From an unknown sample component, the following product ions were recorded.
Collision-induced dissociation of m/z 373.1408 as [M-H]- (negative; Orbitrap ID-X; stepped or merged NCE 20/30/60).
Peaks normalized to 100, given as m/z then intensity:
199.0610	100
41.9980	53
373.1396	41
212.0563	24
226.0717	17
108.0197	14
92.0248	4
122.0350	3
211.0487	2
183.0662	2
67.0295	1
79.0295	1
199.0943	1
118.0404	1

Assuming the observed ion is [M-H]-, M is 373.1408 + 1.0073 = 374.1481 Da.
Within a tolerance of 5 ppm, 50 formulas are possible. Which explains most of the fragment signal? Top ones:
C20H26N2OS2 -1.5 ppm, 89%
C16H23FN2O7 -2.3 ppm, 89%
C20H18N6O2 -2.8 ppm, 99%
m/z 92.0248 unexplained by C20H26N2OS2; explained by C20H18N6O2 as C4H2N3-.
Of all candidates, C20H18N6O2 explains the product ions best (-2.8 ppm, RDBE 15).
Main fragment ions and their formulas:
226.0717 C11H8N5O-, loss of C9H9NO
212.0563 C10H6N5O-, loss of C10H11NO
122.0350 C5H4N3O-, loss of C15H13N3O
92.0248 C4H2N3-, loss of C16H15N3O2
41.9980 CNO-, loss of C19H17N5O; cyanate
Assign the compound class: Benzenoids > Benzene and substituted derivatives > Anilides
Taken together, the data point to Cc1ccc(C)c(NC(=O)Cn2cnc(-c3noc(-c4ccncc4)n3)c2)c1 (C20H18N6O2).
